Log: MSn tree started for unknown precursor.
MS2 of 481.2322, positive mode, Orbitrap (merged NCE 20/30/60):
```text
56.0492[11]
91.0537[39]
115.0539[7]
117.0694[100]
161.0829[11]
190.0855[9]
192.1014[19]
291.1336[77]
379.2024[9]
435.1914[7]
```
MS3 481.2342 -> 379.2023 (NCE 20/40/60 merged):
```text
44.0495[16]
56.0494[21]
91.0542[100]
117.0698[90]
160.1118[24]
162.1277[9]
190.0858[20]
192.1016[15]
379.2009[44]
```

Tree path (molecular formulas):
C27H33N2O6+ -(C4H6O3)-> C23H27N2O3+
Question: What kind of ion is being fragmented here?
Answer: [M+H-H2O]+
Question: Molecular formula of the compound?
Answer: C27H34N2O7
Question: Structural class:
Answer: Carboxylic acids and derivatives / Amino acids, peptides, and analogues
Question: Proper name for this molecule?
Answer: Moexipril
Question: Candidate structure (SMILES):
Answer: CCOC(=O)C(CCc1ccccc1)NC(C)C(=O)N1Cc2cc(OC)c(OC)cc2CC1C(=O)O
